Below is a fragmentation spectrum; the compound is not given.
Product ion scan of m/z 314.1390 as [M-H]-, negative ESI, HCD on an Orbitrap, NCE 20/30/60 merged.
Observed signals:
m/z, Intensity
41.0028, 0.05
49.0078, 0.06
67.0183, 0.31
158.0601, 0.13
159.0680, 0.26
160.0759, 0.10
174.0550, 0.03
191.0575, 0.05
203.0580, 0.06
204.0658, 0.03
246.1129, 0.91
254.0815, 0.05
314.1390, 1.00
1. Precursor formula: C18H20NO4-
2. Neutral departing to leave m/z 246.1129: C4H4O
3. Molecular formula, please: C18H21NO4
4. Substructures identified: ester; ketone; furan
5. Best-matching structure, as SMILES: CC1=C(C(=O)OC(C)C)C(c2ccco2)C2=C(CCCC2=O)N1
